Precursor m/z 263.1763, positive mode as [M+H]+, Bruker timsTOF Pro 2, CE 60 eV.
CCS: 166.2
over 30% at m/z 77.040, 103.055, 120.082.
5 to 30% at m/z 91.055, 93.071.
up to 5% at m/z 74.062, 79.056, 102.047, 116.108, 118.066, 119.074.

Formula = C15H22N2O2
Name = 2-amino-1-(2-ethylmorpholin-4-yl)-3-phenylpropan-1-one
Smiles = CCC1CN(C(=O)C(N)Cc2ccccc2)CCO1
